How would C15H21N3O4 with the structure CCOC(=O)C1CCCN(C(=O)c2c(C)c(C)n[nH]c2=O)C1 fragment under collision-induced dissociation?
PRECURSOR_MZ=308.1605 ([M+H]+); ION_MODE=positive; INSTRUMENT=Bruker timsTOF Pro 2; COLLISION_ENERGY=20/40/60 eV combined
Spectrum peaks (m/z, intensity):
s (above 30% of base peak) | 151.051 [C7H7N2O2+], 262.119 [C13H16N3O3+]
m (5-30%) | 95.050 [C6H7O+], 112.076 [C6H10NO+], 308.161 [C15H22N3O4+]
w (below 5%) | 77.039 [C6H5+], 84.081 [C5H10N+], 123.056 [C6H7N2O+], 150.066 [C7H8N3O+], 158.118 [C8H16NO2+]
